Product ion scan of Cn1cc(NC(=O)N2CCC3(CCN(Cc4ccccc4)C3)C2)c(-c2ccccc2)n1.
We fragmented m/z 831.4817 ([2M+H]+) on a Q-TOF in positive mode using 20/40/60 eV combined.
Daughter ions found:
243.1500  18% C15H19N2O+
416.2456  100% C25H30N5O+
CCS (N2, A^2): 283.3
